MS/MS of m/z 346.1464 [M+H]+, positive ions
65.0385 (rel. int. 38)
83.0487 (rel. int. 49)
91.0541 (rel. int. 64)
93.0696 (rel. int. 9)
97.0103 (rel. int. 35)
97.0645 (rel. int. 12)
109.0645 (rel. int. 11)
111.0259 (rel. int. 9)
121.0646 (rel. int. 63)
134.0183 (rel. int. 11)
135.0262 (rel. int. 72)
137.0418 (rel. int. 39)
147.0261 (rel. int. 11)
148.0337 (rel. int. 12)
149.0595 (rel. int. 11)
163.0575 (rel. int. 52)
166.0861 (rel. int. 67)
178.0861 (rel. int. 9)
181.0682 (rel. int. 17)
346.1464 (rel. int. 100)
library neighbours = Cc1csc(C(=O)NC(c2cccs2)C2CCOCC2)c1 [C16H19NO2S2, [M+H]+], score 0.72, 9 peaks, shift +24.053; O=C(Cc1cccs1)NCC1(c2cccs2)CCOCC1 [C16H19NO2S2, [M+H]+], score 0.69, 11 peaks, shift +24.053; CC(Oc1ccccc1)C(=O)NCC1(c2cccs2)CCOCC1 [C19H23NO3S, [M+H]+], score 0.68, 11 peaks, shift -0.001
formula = C19H23NO3S
groups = amide, benzene ring, thiophene
smiles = c1cc(C2(CNC(=O)COc3ccccc3C)CCOCC2)cs1
instrument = Orbitrap ID-X, MSn scans merged into one pseudo-MS2
collision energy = stepped or merged NCE 20/30/40/60
